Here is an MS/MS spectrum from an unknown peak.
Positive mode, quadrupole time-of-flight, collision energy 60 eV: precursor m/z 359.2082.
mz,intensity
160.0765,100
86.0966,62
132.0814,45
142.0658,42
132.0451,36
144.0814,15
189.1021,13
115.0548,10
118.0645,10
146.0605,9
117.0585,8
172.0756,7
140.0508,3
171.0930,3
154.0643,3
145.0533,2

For [M+H]+ the neutral molecule weighs 359.2082 - 1.0073 = 358.2009.
10 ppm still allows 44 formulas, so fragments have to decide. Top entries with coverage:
C19H26N4O3 +1.2 ppm, 100%
C12H23FN10O2 +5.5 ppm, 87%
C17H23FN8 -5.7 ppm, 100%
C19H26F4N2 -6.4 ppm, 86%
C15H22N10O +8.7 ppm, 100%
While C19H26N4O3 and C17H23FN8 explain an equal share of the peaks, the assignment goes to C19H26N4O3 (+1.2 ppm, RDBE 9).
Interpreting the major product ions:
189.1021 C11H13N2O+, loss of C8H14N2O2
160.0765 C10H10NO+, loss of C9H17N3O2
144.0814 C10H10N+, loss of C9H17N3O3
142.0658 C10H8N+, loss of C9H19N3O3
132.0814 C9H10N+, loss of C10H17N3O3
132.0451 C8H6NO+, loss of C11H21N3O2
86.0966 C5H12N+, loss of C14H15N3O3; leucine/isoleucine immonium
Conclusion: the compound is N1(C(=O)C(CC(C)C)NC(=O)CN)CCC2(C1)C(=O)Nc1ccccc12, formula C19H26N4O3.
